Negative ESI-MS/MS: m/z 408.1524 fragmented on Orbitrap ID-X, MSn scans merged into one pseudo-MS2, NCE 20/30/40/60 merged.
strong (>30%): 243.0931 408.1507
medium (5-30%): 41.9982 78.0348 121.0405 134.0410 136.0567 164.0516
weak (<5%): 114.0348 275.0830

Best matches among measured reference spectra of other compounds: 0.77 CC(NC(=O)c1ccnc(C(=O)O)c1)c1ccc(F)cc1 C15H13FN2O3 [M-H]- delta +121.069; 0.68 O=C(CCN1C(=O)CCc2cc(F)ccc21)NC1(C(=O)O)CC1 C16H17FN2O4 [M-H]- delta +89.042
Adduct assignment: [M-H]-
Composition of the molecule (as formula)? C23H21F2N3O2
Report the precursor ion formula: C23H20F2N3O2-
Peak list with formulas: 164.0516 C9H7FNO-, 136.0567 C8H7FN-, 134.0410 C8H5FN-, 121.0405 C6H5N2O-, 78.0348 C5H4N-, 41.9982 CNO-
Identify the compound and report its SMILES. Cc1cc(CNC(=O)c2cncc(C(=O)NCc3ccc(F)c(C)c3)c2)ccc1F
